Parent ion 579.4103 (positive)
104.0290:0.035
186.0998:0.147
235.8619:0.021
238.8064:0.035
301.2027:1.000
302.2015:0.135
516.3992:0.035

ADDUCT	[2M+Na]+
FORMULA	C15H26N4O
FRAGMENTS	186.0998 C9H13N3Na+
GROUPS	amide, tertiary amine, piperidine, imidazole
SMILES	Cc1nc(C(=O)N(CC(C)C)C2CCN(C)CC2)c[nH]1
NAME	2-methyl-N-(1-methylpiperidin-4-yl)-N-(2-methylpropyl)-1H-imidazole-4-carboxamide
INSTRUMENT	Bruker timsTOF Pro 2
COLLISION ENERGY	60 eV
CCS	255.3
